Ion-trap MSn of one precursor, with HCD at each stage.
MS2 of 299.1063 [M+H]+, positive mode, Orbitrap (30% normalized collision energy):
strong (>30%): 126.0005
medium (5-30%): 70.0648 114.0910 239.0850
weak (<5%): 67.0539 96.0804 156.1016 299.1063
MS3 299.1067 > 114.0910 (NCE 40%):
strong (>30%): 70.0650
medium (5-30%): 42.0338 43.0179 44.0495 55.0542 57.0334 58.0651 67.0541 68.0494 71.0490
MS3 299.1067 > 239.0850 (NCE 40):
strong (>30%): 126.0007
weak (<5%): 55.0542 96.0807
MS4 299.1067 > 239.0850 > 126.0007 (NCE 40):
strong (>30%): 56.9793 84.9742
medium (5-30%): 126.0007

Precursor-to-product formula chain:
C13H19N2O4S+ -(C7H7NO3S)-> C6H12NO+
C13H19N2O4S+ -(C2H4O2)-> C11H15N2O2S+ -(C6H11NO)-> C5H4NOS+
Anyone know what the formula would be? C13H18N2O4S
Structure, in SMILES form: Cc1nscc1C(=O)N(CCC(=O)O)CC1CCCO1
